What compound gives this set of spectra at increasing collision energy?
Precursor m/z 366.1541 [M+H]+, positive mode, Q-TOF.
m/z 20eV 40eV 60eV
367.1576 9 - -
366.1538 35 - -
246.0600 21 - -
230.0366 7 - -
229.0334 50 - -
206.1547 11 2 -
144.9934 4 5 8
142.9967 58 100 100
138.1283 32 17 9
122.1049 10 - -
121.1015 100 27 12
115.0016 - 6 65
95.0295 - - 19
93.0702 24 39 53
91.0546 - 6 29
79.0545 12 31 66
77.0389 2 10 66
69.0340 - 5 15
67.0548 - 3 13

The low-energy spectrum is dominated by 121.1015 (C9H13+), the high-energy spectrum by 142.9967 (C6H4FOS+).
Assigned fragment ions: 246.0600 C10H13FNO3S+; 229.0334 C10H10FO3S+; 142.9967 C6H4FOS+; 138.1283 C9H16N+; 121.1015 C9H13+; 115.0016 C5H4FS+; 95.0295 C6H4F+; 93.0702 C7H9+
Composition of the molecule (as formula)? C19H24FNO3S
SMILES: CC(CC(=O)N1CC2(CCC2)C1C1CC1)S(=O)(=O)c1ccc(F)cc1
